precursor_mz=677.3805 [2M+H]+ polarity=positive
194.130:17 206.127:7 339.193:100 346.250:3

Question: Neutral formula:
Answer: C18H22N6O
Question: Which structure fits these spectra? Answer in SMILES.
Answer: C1CC(CNc2nc(C)ccc2C#N)C(c2cnn(C)c2)N(C)C1=O
Question: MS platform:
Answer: Bruker timsTOF Pro 2
Question: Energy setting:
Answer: 20 eV
Question: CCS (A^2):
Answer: 263.2
